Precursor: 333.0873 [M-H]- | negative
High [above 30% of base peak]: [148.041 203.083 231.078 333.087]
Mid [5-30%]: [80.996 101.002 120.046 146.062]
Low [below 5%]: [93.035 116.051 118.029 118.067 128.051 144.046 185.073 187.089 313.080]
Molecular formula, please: C14H14F4N2O3. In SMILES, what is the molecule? O=C1COc2ccccc2N1CCCNC(=O)C(F)(F)C(F)F. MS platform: Bruker timsTOF Pro 2. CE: 20/40/60 eV combined. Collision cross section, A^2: 167.8.
